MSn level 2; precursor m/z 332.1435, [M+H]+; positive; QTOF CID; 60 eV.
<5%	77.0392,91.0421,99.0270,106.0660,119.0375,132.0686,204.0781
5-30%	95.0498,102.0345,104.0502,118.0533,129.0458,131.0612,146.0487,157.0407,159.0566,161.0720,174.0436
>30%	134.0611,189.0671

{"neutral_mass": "331.1354", "precursor_ion": "C17H22N3O2S+", "fragments": "189.0671 C10H9N2O2+; 174.0436 C9H6N2O2+; 159.0566 C9H7N2O+; 157.0407 C9H5N2O+; 146.0487 C8H6N2O+", "formula": "C17H21N3O2S", "groups": "ester; methoxy; tertiary amine; thioether; pyridine; imidazole", "smiles": "COC(=O)c1cnc2c(CN3CCSCC3C3CC3)cccn12"}
